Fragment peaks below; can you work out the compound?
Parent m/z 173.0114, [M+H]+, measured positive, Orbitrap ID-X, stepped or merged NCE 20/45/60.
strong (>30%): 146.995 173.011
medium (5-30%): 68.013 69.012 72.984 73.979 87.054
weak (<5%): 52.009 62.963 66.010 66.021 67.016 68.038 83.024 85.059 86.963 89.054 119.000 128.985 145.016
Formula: C6H5ClN2O2
Annotated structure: C1COc2cc(Cl)nnc2O1
